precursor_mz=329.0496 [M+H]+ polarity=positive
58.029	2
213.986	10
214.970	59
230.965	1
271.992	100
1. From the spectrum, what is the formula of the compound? C13H17BrN2O3
2. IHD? 6
3. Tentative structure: COc1cc(CNC2CC2)cc(Br)c1OCC(N)=O
4. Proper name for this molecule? 2-{2-bromo-4-[(cyclopropylamino)methyl]-6-methoxyphenoxy}acetamide
5. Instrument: Orbitrap ID-X
6. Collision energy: NCE 20%
